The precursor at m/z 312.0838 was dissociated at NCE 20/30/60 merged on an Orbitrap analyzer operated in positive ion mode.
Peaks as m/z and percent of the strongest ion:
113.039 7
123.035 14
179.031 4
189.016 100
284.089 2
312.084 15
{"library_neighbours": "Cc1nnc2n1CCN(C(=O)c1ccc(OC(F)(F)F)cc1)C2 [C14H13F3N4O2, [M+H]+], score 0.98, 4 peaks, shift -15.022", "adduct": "[M+H-H2O]+", "formula": "C15H14F3NO4", "precursor_ion": "C15H13F3NO3+", "fragments": "189.016 C8H4F3O2+", "rdbe": "8", "smiles": "FC(F)(F)Oc1ccc(C(=O)NCC(C)(O)c2ccco2)cc1"}
